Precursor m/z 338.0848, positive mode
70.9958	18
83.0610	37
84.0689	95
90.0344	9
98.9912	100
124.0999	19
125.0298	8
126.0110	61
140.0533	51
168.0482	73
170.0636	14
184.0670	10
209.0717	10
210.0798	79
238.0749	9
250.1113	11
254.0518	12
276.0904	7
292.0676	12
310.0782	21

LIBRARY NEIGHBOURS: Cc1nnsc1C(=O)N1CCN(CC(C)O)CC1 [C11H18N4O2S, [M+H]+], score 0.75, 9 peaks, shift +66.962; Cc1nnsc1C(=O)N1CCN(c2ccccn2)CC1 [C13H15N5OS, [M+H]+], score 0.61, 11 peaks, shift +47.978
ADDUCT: [M+H]+
NEUTRAL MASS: 337.0764
CANDIDATE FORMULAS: C8H15ClF3N5O4 (+3.1 ppm), C14H16ClN5OS (+3.3 ppm), C20H8FN5 (+3.4 ppm); 86 CHNOPSFCl formulas within 10 ppm
FORMULA: C14H16ClN5OS
FRAGMENTS: 238.0749 C11H13ClN3O+; 210.0798 C10H13ClN3+; 126.0110 C6H5ClN+; 90.0344 C6H4N+; 84.0689 C4H8N2+; 83.0610 C4H7N2+
NAME: 1-[(5-chloropyridin-2-yl)methyl]-4-(4-methyl-1,2,3-thiadiazole-5-carbonyl)piperazine
SMILES: Cc1nnsc1C(=O)N1CCN(Cc2ccc(Cl)cn2)CC1
INSTRUMENT: Bruker timsTOF Pro 2
COLLISION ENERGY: 20/40/60 eV combined
